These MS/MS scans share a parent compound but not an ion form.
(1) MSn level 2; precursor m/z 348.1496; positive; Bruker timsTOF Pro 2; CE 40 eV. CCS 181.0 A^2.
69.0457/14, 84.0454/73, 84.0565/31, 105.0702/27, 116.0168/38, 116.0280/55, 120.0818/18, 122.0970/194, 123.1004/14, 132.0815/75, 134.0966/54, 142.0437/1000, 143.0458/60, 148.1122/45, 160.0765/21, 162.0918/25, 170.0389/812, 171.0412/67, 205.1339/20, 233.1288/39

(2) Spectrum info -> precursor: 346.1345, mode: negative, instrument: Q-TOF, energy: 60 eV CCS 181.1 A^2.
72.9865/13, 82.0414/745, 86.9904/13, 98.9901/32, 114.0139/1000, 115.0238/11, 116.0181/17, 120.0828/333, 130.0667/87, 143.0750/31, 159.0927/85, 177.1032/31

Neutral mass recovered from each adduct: 347.1423 from 348.1496 as [M+H]+, 347.1418 from 346.1345 as [M-H]-.
Question: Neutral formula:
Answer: C16H21N5O2S
Question: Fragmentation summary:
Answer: from the [M-H]- precursor, 159.0927 C10H11N2-, 130.0667 C9H8N-, 120.0828 C8H10N-, 114.0139 C3H4N3S-, 82.0414 C3H4N3-
Question: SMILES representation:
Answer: C(=O)(CNC(=O)C(C)Sc1nncn1C)Nc1c(C)cccc1C
